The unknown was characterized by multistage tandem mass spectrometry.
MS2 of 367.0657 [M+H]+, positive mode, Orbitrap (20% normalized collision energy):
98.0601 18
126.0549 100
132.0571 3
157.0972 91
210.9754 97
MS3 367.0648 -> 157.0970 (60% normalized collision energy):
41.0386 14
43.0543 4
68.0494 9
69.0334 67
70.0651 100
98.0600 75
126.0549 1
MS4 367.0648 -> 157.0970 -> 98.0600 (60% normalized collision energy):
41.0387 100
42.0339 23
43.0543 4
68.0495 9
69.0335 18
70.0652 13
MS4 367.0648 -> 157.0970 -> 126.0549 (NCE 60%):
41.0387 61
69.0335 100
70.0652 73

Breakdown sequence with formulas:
C16H20BrN2O3+ -(C9H7BrO)-> C7H13N2O2+ -(C2H5NO)-> C5H8NO+
C16H20BrN2O3+ -(C9H7BrO)-> C7H13N2O2+ -(CH5N)-> C6H8NO2+
Suggest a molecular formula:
C16H19BrN2O3
Give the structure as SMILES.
CN(C(=O)CN1CCCC1=O)C1CCOc2ccc(Br)cc21
